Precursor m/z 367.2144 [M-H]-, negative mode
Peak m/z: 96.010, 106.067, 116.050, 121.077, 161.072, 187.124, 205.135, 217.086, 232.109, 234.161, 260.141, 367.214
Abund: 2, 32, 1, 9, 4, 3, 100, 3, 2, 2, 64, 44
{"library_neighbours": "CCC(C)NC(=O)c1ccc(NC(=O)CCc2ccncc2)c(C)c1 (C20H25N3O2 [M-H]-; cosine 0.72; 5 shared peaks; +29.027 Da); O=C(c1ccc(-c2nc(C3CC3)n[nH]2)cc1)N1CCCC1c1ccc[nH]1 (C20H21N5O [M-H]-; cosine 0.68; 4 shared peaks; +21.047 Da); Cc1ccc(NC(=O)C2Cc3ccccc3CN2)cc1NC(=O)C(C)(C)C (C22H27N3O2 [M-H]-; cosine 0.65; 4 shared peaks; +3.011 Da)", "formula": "C21H28N4O2", "fragments": "260.141 C14H18N3O2-, 217.086 C11H11N3O2-, 205.135 C12H17N2O-, 187.124 C12H15N2-, 161.072 C9H9N2O-, 121.077 C7H9N2-, 106.067 C7H8N-", "smiles": "c1cccc(C)c1NC(=O)CN(CCC)C(=O)Cn1cnc2c1CCCC2", "instrument": "Bruker timsTOF Pro 2", "collision_energy": "stepped 20/40/60 eV", "ccs": "196.3"}
